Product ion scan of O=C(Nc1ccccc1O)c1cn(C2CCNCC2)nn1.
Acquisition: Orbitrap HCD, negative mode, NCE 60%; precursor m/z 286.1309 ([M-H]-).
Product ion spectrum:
strong (>30%): 132.0457
medium (5-30%): 65.9984 102.0350 [C7H4N-] 107.0378 [C6H5NO-] 108.0457 [C6H6NO-] 118.0299 [C7H4NO-] 134.0250 [C7H4NO2-]
